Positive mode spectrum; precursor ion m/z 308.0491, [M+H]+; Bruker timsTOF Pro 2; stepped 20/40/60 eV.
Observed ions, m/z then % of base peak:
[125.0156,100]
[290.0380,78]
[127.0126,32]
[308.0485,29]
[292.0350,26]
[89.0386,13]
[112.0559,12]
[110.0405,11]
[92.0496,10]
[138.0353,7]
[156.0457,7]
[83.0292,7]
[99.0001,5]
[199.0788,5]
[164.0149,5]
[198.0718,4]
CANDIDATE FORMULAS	C8H17Cl2FN3O2P (-0.4 ppm), C16H9N3O2S (+0.9 ppm), C15H11ClFNO3 (+2.2 ppm), C8H16ClF2N3OS2 (+8.7 ppm); 69 CHNOPSFCl formulas within 10 ppm
FORMULA	C15H11ClFNO3
NAME	5-[2-(3-chlorophenyl)acetamido]-2-fluorobenzoic acid
SMILES	O=C(Cc1cccc(Cl)c1)Nc1ccc(F)c(C(=O)O)c1
